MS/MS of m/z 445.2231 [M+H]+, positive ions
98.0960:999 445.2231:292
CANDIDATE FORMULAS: C24H30F2N4S (-0.2 ppm), C18H38ClN2O6P (+0.5 ppm), C26H28N4O3 (-0.7 ppm), C17H30FN8O3P (-1.0 ppm), C21H37ClN4S2 (+2.3 ppm); 71 CHNOPSFCl formulas within 5 ppm
FORMULA: C26H28N4O3
CLASS: Organic acids and derivatives > Carboxylic acids and derivatives > Amino acids, peptides, and analogues
GROUPS: amide; lactam; methoxy; tertiary amine; benzene ring; indole; piperidine
SMILES: N(C(=O)CCN1CCCCC1)c1ccc2c(c1)C(=Cc1c[nH]c3ccc(OC)cc13)C(=O)N2
INSTRUMENT: Orbitrap ID-X
COLLISION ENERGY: NCE 20%
